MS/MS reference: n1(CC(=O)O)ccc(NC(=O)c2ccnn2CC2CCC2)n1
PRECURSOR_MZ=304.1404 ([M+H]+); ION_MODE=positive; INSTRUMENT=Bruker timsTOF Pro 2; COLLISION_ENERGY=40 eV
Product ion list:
strong (>30%): 95.025 96.056 142.062 218.068
medium (5-30%): 81.045 122.036 190.062
